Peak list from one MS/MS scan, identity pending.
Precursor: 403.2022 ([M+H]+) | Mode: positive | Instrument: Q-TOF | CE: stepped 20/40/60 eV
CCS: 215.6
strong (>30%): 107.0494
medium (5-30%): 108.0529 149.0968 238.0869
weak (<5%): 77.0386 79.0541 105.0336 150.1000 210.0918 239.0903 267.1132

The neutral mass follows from [M+H]+ as 403.2022 - 1.0073 = 402.1949 Da.
101 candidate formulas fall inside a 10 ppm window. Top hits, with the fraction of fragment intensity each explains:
C18H26N8OS -0.3 ppm, 94%
C20H29F3N2OS -0.9 ppm, 93%
C22H27FN2O4 -1.4 ppm, 97%
C25H26N2O3 +1.4 ppm, 97%
C20H27ClN6O +3.6 ppm, 91%
Equal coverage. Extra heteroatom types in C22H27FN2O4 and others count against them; C25H26N2O3 stands (+1.4 ppm, RDBE 14).
Peak-by-peak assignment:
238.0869 C15H12NO2+, loss of C10H15NO
149.0968 C10H13O+, loss of C15H14N2O2
107.0494 C7H7O+, loss of C18H20N2O2; hydroxybenzyl
105.0336 C7H5O+, loss of C18H22N2O2; benzoyl
77.0386 C6H5+, loss of C19H22N2O3; phenyl
Parts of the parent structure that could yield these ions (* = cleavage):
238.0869 *C(=O)c1ccc(C)c(NC(=O)c2ccccc2)c1
149.0968 *Cc1ccc(OC(C)C)cc1
107.0494 *C(=O)c1ccccc1
105.0336 *C(=O)c1ccccc1
Candidate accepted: Cc1ccc(C(=O)NCc2ccc(OC(C)C)cc2)cc1NC(=O)c1ccccc1, C25H26N2O3.
